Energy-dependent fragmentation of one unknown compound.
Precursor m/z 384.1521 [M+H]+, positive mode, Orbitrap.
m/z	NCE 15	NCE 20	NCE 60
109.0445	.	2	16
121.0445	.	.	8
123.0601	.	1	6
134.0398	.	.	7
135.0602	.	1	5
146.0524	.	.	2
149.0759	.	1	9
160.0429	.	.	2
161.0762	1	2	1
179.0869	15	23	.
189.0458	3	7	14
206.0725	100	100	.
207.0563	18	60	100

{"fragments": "206.0725 C10H9FN3O+, 189.0458 C10H6FN2O+, 179.0869 C11H12FO+, 109.0445 C7H6F+", "formula": "C21H19F2N3O2", "smiles": "C1(NC(=O)c2ccn(-c3ccccc3F)n2)(c2ccc(F)cc2)CCOCC1"}
